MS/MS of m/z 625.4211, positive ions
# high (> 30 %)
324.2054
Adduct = [2M+Na]+
Formula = C18H27N3O
Instrument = Bruker timsTOF Pro 2
Collision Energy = 40 eV
Ccs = 250.1
